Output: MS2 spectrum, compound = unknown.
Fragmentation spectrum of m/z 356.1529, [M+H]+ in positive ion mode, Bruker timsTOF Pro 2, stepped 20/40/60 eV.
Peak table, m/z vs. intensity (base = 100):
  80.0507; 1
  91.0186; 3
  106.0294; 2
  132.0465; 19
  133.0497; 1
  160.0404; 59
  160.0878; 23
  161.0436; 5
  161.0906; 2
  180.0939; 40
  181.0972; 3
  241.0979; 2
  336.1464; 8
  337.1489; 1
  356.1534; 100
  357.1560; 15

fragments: 336.1464 C18H18N5O2+; 180.0939 C9H11FN3+; 160.0404 C9H6NO2+
formula: C18H18FN5O2
smiles: Cc1nc2c(C(=O)NCC3CC(F)CN3c3cccnn3)cccc2o1
